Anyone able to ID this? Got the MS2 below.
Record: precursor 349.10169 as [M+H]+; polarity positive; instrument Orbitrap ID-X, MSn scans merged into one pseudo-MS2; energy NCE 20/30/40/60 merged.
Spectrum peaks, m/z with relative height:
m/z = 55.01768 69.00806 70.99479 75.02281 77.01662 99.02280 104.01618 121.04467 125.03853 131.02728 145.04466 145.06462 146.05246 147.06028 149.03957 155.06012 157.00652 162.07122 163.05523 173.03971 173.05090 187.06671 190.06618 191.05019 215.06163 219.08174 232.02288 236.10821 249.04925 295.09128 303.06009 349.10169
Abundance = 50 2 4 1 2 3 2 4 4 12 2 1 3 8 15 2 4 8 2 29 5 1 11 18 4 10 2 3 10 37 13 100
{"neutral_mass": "348.0944", "precursor_ion": "C17H18FN2O3S+", "formula": "C17H17FN2O3S", "smiles": "CCOC(=O)C1=C(C)N=C2SCCC(=O)N2C1c1cccc(F)c1"}
